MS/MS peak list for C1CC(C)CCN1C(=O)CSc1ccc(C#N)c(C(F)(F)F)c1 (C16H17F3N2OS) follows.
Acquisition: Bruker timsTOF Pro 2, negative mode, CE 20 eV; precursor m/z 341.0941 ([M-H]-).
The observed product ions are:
30-100%: m/z 213.9947 / 215.0023 / 241.9900 / 341.0950
0-5%: m/z 216.0097
